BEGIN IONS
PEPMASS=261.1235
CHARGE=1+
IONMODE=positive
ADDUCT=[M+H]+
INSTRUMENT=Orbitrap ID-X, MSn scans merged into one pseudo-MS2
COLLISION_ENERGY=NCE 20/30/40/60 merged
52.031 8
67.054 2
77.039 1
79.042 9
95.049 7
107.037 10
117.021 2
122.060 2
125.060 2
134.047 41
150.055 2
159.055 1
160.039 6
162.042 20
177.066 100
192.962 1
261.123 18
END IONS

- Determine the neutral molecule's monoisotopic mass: 260.1161
- Molecular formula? C14H16N2O3
- Which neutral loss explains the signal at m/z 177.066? C5H8O
- Unsaturation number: 8
- Suggested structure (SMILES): COc1ccc2c(=O)n(CC3(O)CCC3)cnc2c1
